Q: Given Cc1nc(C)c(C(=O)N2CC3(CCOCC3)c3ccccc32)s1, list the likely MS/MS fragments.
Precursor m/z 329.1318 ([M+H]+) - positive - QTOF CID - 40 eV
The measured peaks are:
**TALL [>30%]** 140.017 [C6H6NOS+], 329.132 [C18H21N2O2S+]
**MEDIUM [5-30%]** 70.996, 112.022 [C5H6NS+], 190.123 [C12H16NO+]
**SHORT [<5%]** 114.037 [C5H8NS+], 130.066 [C9H8N+], 132.045 [C8H6NO+], 144.081 [C10H10N+], 160.076 [C10H10NO+]
Ion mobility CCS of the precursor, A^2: 180.8
